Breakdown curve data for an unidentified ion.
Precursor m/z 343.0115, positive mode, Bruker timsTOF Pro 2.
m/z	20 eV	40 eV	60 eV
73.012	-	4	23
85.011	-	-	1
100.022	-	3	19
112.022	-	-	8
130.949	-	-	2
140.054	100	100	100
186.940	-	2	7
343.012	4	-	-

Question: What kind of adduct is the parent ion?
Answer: [M+H]+
Question: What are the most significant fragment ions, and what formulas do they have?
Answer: 140.054 C7H10NS+, 100.022 C4H6NS+
Question: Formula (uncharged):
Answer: C13H15BrN2O2S
Question: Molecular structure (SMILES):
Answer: Cc1cnc(C(C)(C)NC(=O)c2oc(Br)cc2C)s1
